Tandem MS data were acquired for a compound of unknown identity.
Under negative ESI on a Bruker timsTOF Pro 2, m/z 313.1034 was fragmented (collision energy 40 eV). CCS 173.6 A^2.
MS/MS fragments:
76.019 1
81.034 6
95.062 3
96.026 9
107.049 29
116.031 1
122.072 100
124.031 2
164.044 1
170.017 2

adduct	[M-H]-
neutral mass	314.1103
precursor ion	C12H12F3N6O-
fragments	122.072 C6H8N3-; 95.062 C5H7N2-
formula	C12H13F3N6O
rdbe	8
groups	urea; pyrazole; pyrimidine; trifluoromethyl
smiles	CCc1ncc(NC(=O)Nc2ccn(CC(F)(F)F)n2)cn1
